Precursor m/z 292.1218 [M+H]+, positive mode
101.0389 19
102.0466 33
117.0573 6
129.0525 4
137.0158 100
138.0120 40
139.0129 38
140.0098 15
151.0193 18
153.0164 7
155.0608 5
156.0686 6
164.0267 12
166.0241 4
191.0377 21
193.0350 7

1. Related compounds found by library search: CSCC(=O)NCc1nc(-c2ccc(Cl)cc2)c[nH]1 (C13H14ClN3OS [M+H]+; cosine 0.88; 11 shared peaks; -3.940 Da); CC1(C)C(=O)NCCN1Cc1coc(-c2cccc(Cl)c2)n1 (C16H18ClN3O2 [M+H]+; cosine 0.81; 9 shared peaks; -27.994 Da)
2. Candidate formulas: C11H19FN3O3P (-1.0 ppm), C15H18ClN3O (+2.3 ppm), C7H16F3N5O4 (-3.1 ppm), C13H14FN5O2 (+4.7 ppm), C16H13N5O (+8.6 ppm); 28 CHNOPSFCl formulas within 10 ppm
3. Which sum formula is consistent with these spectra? C15H18ClN3O
4. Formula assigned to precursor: C15H19ClN3O+
5. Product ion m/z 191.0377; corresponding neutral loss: C5H11NO
6. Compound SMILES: c1cc(-c2c[nH]c(CNC(=O)C(C)(C)C)n2)ccc1Cl
7. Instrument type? Bruker timsTOF Pro 2
8. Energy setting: 60 eV
9. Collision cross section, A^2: 175.2
